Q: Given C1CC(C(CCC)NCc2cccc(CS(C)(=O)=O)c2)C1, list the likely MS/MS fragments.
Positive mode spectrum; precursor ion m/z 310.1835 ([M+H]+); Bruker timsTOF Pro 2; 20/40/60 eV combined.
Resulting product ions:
183.048 ... 100 "C9H11O2S+" / 104.062 ... 34 "C8H8+" / 200.074 ... 15 "C9H14NO2S+" / 119.050 ... 8 / 103.055 ... 8 "C8H7+" / 78.047 ... 7 "C6H6+" / 310.184 ... 7 "C17H28NO2S+"
Ion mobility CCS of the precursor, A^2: 174.0
